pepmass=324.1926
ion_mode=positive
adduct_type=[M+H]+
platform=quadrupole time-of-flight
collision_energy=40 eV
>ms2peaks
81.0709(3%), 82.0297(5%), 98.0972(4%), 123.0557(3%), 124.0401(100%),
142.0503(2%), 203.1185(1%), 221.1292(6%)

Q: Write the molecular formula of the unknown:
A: C16H25N3O4
Q: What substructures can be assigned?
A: amide; alcohol
Q: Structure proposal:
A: CCCCC(NC(=O)c1nc(C)oc1C)C(O)C(=O)NC1CC1
Q: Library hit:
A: N-cyclopropyl-3-[(2,5-dimethyl-1,3-oxazol-4-yl)formamido]-2-hydroxyheptanamide
